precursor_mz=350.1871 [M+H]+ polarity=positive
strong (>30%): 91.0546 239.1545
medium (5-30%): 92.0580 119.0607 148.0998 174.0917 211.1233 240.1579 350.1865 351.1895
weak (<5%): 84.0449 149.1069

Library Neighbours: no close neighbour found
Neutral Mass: 349.1790
Formula: C21H23N3O2
Fragments: 239.1545 C16H19N2+, 211.1233 C14H15N2+, 174.0917 C11H12NO+, 148.0998 C9H12N2+, 91.0546 C7H7+
Diagnostic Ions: 91.0546 = benzyl/tropylium
Groups: amide; lactam; aniline nitrogen; benzene ring
Smiles: O=C1CCC(C(=O)N2CCCN(Cc3ccccc3)c3ccccc32)N1
Instrument: Bruker timsTOF Pro 2
Collision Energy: 20/40/60 eV combined
Ccs: 176.7
